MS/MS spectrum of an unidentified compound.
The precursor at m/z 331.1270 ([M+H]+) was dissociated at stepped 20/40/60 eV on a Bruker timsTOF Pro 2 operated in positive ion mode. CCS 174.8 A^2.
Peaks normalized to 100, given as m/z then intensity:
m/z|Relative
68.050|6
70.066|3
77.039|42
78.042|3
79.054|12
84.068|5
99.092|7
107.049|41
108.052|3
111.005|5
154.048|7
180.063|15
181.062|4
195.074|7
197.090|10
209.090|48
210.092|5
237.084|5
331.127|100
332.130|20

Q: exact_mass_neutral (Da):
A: 330.1191
Q: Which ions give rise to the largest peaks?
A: 209.090 C8H12F3N2O+, 180.063 C7H9F3NO+, 107.049 C7H7O+, 79.054 C6H7+, 77.039 C6H5+
Q: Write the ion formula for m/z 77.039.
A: C6H5+
Q: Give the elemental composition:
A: C15H17F3N2O3
Q: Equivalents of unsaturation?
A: 7
Q: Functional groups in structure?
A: amide; benzene ring; piperazine; trifluoromethyl
Q: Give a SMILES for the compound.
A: O=C(COc1ccccc1)N1CCN(C(=O)CC(F)(F)F)CC1
